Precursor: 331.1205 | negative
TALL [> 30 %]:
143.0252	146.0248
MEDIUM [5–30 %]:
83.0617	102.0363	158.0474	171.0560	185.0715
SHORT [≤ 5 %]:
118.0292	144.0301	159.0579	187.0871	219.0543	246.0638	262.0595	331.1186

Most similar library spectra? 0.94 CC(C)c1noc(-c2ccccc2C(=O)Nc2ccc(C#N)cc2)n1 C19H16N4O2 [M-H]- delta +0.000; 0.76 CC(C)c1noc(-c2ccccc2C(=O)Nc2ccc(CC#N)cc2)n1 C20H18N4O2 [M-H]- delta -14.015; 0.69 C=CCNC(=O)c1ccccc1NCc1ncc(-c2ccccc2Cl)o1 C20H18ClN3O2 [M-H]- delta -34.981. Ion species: [M-H]-. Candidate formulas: C19H16N4O2 (+1.4 ppm), C15H21FO7 (+1.9 ppm), C11H20F4N4OS (-4.9 ppm), C14H16F4N4O (+5.3 ppm), C7H13F5N10 (+9.9 ppm); 66 CHNOPSFCl formulas within 10 ppm. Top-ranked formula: C19H16N4O2. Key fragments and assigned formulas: 171.0560 C10H7N2O-; 143.0252 C8H3N2O-; 83.0617 C4H7N2-. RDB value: 14. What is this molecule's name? N-(3-cyanophenyl)-2-[3-(propan-2-yl)-1,2,4-oxadiazol-5-yl]benzamide. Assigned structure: CC(C)c1noc(-c2ccccc2C(=O)Nc2cccc(C#N)c2)n1. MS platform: Bruker timsTOF Pro 2. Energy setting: 40 eV. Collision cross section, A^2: 179.8.
